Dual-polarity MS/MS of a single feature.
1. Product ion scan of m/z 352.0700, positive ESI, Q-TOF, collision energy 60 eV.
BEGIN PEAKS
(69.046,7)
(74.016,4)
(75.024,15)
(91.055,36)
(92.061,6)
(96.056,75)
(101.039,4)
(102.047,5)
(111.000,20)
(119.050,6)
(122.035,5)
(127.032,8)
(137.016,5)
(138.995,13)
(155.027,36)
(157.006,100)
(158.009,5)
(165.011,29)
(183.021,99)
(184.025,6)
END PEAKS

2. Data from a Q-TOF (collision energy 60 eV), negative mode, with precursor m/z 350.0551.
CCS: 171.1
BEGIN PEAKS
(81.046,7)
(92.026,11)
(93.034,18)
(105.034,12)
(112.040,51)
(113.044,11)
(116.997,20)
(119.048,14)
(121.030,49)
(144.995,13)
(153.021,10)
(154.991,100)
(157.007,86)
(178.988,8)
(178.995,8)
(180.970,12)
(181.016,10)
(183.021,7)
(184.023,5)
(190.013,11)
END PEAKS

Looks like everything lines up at 351.0627 from 352.0700 as [M+H]+, 351.0624 from 350.0551 as [M-H]- neutral.
1. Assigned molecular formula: C15H14ClN3O5
2. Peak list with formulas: from the [M+H]+ precursor, 183.021 C9H8ClO2+, 157.006 C7H6ClO2+, 155.027 C8H8ClO+, 96.056 C4H6N3+, 91.055 C7H7+
3. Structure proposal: O=C(O)Cn1ccc(NC(=O)Cc2cc(Cl)c3c(c2)OCCO3)n1
